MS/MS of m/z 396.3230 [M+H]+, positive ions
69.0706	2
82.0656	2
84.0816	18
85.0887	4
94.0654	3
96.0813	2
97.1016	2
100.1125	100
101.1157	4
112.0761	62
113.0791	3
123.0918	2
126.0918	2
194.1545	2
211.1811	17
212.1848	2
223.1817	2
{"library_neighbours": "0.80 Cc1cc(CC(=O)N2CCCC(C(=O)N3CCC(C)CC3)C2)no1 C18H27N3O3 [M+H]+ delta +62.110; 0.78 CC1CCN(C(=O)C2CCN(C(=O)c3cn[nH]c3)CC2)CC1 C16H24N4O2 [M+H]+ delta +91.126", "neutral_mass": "395.3148", "candidate_formulas": "C22H41N3O3 (+2.4 ppm), C20H38FN7 (-3.9 ppm), C17H42ClN7O (+4.5 ppm); 15 CHNOPSFCl formulas within 10 ppm", "formula": "C22H41N3O3", "diagnostic_ions": "84.0816 = tetrahydropyridinium (piperidine type)", "smiles": "COCCC(NCC(=O)N1CCC(C(=O)N2CCCCCC2)CC1)C(C)(C)C", "name": "1-[4-(azepane-1-carbonyl)piperidin-1-yl]-2-[(1-methoxy-4,4-dimethylpentan-3-yl)amino]ethan-1-one", "instrument": "Bruker timsTOF Pro 2", "collision_energy": "60 eV", "ccs": "196.0"}
